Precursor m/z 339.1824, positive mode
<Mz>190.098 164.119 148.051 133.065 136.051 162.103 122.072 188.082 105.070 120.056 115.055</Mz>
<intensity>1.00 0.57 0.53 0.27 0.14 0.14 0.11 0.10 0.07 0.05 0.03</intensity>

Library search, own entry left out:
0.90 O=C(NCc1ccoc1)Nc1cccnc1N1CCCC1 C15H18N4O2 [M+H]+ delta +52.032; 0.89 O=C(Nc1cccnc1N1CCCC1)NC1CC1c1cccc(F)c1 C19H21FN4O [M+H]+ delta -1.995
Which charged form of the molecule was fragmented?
[M+H]+
Monoisotopic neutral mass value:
338.1743
What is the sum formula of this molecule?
C19H22N4O2
Assigned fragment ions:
190.098 C10H12N3O+; 164.119 C9H14N3+; 148.051 C7H6N3O+; 136.051 C6H6N3O+; 133.065 C9H9O+
Calc. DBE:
11
Structural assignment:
O=C(Nc1cccnc1N1CCCC1)NC1c2ccccc2CC1O
Instrument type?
Bruker timsTOF Pro 2
Which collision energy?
40 eV
CCS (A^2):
183.0
